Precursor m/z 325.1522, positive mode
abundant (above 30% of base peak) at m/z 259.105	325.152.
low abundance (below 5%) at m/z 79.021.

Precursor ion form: [M+Na]+. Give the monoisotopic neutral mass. 302.1630. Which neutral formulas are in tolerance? C17H22N2O3 (-0.2 ppm), C13H26F3O2P (+2.4 ppm), C12H22F4N2O2 (+4.1 ppm); 13 CHNOPSFCl formulas within 5 ppm. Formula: C17H22N2O3. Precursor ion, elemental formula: C17H22N2NaO3+. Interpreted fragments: 259.105 C12H16N2NaO3+. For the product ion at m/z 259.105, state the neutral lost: C5H6. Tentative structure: COc1cn(CC(=O)NCC2CC3C=CC2C3)c(C)cc1=O. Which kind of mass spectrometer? Orbitrap ID-X. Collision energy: 20% (normalized).
